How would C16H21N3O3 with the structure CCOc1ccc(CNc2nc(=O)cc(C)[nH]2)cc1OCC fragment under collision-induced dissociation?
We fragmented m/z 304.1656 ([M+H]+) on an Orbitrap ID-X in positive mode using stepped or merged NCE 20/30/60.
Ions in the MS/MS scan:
'123.0438','100.0'
'179.1066','68.0' = C11H15O2+
'151.0751','42.7' = C9H11O2+
'138.0661','33.1' = C6H8N3O+
'304.1660','8.3' = C16H22N3O3+
'109.0393','3.7' = C5H5N2O+
